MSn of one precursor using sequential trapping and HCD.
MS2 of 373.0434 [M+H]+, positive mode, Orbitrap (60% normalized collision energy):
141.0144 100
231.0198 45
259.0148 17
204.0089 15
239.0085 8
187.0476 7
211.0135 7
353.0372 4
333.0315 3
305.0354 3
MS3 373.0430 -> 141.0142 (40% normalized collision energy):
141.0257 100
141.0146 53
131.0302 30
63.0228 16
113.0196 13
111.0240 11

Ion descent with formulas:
C16H10F5N2OS+ -(C9H7F3N2S)-> C7H3F2O+
- Best-fit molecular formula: C16H9F5N2OS
- Translate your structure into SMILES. FC(F)(F)c1cc(C)c2c(N)c(C(=O)c3ccc(F)cc3F)sc2n1
